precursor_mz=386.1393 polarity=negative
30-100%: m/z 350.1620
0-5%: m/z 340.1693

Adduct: [M+Cl]-
Candidate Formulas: C19H21N5O2 (+1.1 ppm), C14H24F3N5S (-1.6 ppm), C19H29NOS2 (+2.4 ppm); 22 CHNOPSFCl formulas within 5 ppm
Formula: C19H21N5O2
Fragments: 350.1620 C19H20N5O2-
Neutral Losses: ClH (hydrogen chloride) to 350.1620
Groups: amide, alcohol, benzene ring, pyridine
Smiles: c1(CNC(=O)C(C)(O)CCc2ccccc2)nc(-c2ccccn2)n[nH]1
Instrument: Orbitrap ID-X
Collision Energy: NCE 15%
